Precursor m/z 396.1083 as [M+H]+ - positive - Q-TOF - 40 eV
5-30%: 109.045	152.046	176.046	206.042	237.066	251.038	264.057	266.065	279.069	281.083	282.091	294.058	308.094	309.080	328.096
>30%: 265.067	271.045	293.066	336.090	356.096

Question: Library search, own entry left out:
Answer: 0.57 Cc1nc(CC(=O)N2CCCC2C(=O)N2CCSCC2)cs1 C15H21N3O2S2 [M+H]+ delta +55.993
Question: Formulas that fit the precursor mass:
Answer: C13H19ClFN5O6 (+0.6 ppm), C13H25Cl2F2N3O2S (-0.6 ppm), C17H13F4N5O2 (+1.2 ppm), C15H18F4N3O3P (-3.0 ppm), C17H22ClF3NO2P (-4.7 ppm); 162 CHNOPSFCl formulas within 10 ppm
Question: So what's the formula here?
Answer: C17H13F4N5O2
Question: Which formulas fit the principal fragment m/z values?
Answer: 356.096 C17H12F2N5O2+, 336.090 C17H11FN5O2+, 271.045 C10H6F3N4O2+
Question: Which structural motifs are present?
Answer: amide; methoxy; benzene ring; pyrazole; trifluoromethyl; aryl fluoride
Question: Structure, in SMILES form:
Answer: FC(F)(F)c1c(C(=O)Nc2cccc(F)c2C)cnn1-c1ccc(OC)nn1
